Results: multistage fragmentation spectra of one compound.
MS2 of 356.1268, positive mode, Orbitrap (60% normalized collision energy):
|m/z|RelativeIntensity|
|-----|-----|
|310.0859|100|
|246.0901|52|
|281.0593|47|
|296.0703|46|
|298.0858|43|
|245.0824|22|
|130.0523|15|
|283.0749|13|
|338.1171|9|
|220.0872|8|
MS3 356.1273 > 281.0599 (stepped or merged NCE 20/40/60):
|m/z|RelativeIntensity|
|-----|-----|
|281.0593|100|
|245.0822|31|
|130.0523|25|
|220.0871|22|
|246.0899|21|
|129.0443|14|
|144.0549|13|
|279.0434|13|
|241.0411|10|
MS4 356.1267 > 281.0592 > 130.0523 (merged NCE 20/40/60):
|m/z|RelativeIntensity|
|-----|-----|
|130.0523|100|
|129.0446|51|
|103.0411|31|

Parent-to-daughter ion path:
C18H19ClN5O+ -(C3H9NO)-> C15H10ClN4+
Q: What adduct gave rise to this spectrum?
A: [M+H]+
Q: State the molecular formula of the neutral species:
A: C18H18ClN5O
Q: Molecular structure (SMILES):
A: c1cc(-c2ccnc(NCCCO)c2)nc(Nc2cccc(Cl)c2)n1
